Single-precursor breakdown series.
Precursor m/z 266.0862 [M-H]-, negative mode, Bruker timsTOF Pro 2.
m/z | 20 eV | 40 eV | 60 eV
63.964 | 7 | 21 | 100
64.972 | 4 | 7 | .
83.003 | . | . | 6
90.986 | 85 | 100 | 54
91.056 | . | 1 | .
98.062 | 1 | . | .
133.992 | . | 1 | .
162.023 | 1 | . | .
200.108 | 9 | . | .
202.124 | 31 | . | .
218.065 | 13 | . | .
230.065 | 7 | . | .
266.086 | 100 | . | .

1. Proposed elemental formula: C13H17NO3S
2. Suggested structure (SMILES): O=C(NCCc1ccccc1)C1CCS(=O)(=O)C1
